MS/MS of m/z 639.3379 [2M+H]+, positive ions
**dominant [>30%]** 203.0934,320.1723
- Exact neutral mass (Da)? 319.1644
- Molecular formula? C15H21N5O3
- Proposed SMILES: CCCN(CC(=O)O)C(=O)c1cn(C)nc1-c1cnn(CC)c1
- Can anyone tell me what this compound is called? 2-(1-{1'-ethyl-1-methyl-1H,1'H-[3,4'-bipyrazol]-4-yl}-N-propylformamido)acetic acid
- Instrument: Bruker timsTOF Pro 2
- Collision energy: 20/40/60 eV combined
- CCS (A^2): 249.1
